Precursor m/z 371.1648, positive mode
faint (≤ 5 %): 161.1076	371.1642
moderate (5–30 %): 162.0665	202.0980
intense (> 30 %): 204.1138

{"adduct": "[M+H]+", "neutral_mass": "370.1560", "formula": "C20H23ClN4O", "smiles": "O=C(NCc1ccc(N2CCCC2)nc1)N1CCc2c(Cl)cccc2C1", "instrument": "Bruker timsTOF Pro 2", "collision_energy": "40 eV"}
